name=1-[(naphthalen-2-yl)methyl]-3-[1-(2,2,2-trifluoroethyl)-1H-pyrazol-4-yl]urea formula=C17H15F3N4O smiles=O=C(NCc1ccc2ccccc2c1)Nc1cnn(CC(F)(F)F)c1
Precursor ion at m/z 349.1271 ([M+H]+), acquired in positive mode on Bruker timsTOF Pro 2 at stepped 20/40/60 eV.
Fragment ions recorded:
MZ	Intensity
141.0708	1.00
192.0387	0.17
115.0550	0.16
349.1273	0.09
221.0649	0.03
CCS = 181.3
